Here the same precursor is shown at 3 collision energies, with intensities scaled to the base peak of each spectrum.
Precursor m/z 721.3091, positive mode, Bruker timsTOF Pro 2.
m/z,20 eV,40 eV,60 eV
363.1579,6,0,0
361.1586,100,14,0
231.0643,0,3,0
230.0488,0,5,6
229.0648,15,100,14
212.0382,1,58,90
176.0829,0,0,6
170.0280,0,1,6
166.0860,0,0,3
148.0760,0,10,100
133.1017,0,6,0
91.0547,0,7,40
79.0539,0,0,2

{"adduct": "[2M+H]+", "fragments": "212.0382 C9H10NO3S+, 148.0760 C9H10NO+, 91.0547 C7H7+", "formula": "C19H24N2O3S", "smiles": "C(CC(C)NS(=O)(=O)c1ccc(C)c(NC(C)=O)c1)c1ccccc1"}
